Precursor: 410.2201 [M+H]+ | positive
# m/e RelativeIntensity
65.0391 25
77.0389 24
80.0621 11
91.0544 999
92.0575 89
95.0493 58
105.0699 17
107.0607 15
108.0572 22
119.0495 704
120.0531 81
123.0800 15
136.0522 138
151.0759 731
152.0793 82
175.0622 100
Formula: C22H27N5O3
Fragments: 175.0622 C8H7N4O+, 151.0759 C9H11O2+, 119.0495 C8H7O+, 95.0493 C6H7O+, 91.0544 C7H7+
Groups: amide; methoxy; benzene ring; pyrimidine
Smiles: COc1cc(C(C)NC(=O)c2nc3nc(C)cc(C)n3n2)ccc1OC1CCCC1
Instrument: Bruker timsTOF Pro 2
Collision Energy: 60 eV
Ccs: 216.2
